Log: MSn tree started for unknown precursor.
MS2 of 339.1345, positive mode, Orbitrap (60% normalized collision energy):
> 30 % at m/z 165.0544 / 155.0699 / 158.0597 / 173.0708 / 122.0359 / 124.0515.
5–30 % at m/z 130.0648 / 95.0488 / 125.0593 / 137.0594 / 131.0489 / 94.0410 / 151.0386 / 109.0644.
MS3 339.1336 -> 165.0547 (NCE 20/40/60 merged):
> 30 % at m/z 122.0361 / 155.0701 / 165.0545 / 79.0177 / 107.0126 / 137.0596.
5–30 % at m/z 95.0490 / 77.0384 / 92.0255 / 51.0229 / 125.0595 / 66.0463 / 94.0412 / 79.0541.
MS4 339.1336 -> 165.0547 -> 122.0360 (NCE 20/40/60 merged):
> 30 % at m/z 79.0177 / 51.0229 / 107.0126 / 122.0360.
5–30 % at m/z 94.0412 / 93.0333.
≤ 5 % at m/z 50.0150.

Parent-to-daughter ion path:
C19H19N2O4+ -(C10H10N2O)-> C9H9O3+ -(C2H3O)-> C7H6O2+
1. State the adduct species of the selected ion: [M+H]+
2. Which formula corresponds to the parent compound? C19H18N2O4
3. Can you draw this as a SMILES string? c1occc1-c1ccc(CNC(=O)c2cc(OC)cc(OC)c2)cn1
